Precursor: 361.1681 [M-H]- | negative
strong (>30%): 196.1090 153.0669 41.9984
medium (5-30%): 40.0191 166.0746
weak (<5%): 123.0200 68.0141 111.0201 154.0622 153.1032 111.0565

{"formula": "C18H23FN4O3", "fragments": "196.1090 C9H14N3O2-, 166.0746 C8H10N2O2-, 153.0669 C7H9N2O2-, 123.0200 C5H3N2O2-, 68.0141 C3H2NO-, 41.9984 CNO-, 40.0191 C2H2N-", "rdbe": "9", "smiles": "CCc1ccc(NC(=O)N2CCC3(C2)NC(=O)N(C(C)C)C3=O)cc1F", "instrument": "Orbitrap ID-X, MSn scans merged into one pseudo-MS2", "collision_energy": "stepped or merged NCE 15/20/40/60"}
